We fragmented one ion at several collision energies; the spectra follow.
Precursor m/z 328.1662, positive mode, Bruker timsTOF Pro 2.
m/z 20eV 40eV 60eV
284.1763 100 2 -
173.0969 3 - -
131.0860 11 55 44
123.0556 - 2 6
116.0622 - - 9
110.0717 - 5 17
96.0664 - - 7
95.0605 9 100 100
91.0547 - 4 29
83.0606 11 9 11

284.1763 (C17H22N3O+) dominates at low energy and 95.0605 (C5H7N2+) at high energy.
Question: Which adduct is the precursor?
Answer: [M+H]+
Question: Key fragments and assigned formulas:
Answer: 284.1763 C17H22N3O+, 131.0860 C10H11+, 110.0717 C5H8N3+, 95.0605 C5H7N2+, 91.0547 C7H7+, 83.0606 C4H7N2+
Question: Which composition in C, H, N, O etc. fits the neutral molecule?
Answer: C18H21N3O3
Question: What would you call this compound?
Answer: 2-(1-methyl-1H-pyrazol-5-yl)-2-[2-(1,2,3,4-tetrahydronaphthalen-1-yl)acetamido]acetic acid
Question: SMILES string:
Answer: O=C(O)C(NC(=O)CC1CCCc2ccccc21)c1ccnn1C
